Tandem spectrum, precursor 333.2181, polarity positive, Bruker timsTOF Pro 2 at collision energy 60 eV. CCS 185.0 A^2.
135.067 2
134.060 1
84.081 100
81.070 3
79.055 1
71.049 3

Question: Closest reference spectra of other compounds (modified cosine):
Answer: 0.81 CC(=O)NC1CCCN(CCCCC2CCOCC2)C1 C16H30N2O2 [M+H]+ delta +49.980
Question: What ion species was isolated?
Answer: [M+H]+
Question: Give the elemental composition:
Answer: C19H28N2O3
Question: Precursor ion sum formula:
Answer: C19H29N2O3+
Question: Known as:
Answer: N-(2-methoxy-5-methylphenyl)-1-[2-(oxolan-2-yl)ethyl]pyrrolidine-2-carboxamide
Question: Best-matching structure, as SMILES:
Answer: COc1ccc(C)cc1NC(=O)C1CCCN1CCC1CCCO1
